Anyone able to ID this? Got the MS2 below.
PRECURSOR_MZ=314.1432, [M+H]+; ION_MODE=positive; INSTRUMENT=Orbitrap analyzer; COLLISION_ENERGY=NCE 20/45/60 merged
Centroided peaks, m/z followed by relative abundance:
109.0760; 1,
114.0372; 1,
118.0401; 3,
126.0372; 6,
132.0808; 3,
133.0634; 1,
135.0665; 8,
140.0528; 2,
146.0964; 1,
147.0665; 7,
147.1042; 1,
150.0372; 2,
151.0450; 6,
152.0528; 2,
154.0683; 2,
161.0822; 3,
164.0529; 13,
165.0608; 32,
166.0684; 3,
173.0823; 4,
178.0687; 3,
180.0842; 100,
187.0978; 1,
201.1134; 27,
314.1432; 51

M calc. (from [M+H]+): 314.1432 - 1.0073 = 313.1359 Da
Neutral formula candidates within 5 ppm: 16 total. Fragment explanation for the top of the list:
C16H19N5S -0.6 ppm, 100%
C13H17F2N5O2 +2.8 ppm, 26%
C15H23NO4S +3.7 ppm, 76%
C13H20FN5OS -4.3 ppm, 100%
C18H20ClN3 +4.3 ppm, 5%
Equal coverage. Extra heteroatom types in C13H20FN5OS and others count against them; C16H19N5S stands (-0.6 ppm, RDBE 10).
Breaking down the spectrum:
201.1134 C11H13N4+, loss of C5H7NS
180.0842 C10H14NS+, loss of C6H6N4
165.0608 C9H11NS+, loss of C7H9N4
164.0529 C9H10NS+, loss of C7H10N4
135.0665 C6H7N4+, loss of C10H13NS
Answer: C16H19N5S, CCc1csc(C2CCCN(c3ncnc4[nH]ccc34)C2)n1
